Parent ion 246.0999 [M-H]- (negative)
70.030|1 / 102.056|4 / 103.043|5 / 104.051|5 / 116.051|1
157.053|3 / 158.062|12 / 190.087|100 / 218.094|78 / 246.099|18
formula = C11H13N5O2
fragments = 158.062 C10H8NO-; 104.051 C7H6N-; 103.043 C7H5N-; 102.056 C4H8NO2-
smiles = COC(C)C(=O)Nc1ccc(-c2nnn[nH]2)cc1
instrument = Bruker timsTOF Pro 2
collision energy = 20/40/60 eV combined
ccs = 164.8
